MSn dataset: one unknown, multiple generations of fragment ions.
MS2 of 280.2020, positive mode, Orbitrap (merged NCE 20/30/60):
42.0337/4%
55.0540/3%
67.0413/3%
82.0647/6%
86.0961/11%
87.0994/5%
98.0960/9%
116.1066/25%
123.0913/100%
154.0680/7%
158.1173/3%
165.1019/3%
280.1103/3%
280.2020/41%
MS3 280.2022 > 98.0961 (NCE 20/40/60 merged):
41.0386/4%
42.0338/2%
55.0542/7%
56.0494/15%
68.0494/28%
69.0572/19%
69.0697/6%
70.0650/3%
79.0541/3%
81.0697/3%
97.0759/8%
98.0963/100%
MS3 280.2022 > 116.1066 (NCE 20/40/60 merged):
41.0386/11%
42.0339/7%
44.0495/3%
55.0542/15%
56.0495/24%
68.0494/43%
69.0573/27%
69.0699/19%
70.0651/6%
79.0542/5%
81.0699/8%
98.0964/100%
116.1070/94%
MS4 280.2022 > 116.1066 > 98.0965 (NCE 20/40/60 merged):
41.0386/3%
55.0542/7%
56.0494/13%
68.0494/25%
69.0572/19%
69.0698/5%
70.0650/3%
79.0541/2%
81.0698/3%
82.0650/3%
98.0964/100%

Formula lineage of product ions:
C15H26N3O2+ -(C9H14N2O2)-> C6H12N+
C15H26N3O2+ -(C9H12N2O)-> C6H14NO+ -(H2O)-> C6H12N+
Which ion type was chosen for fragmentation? [M+H]+. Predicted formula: C15H25N3O2. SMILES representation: CCC1CN(C(=O)CC(C)c2c(C)n[nH]c2C)CC1O.
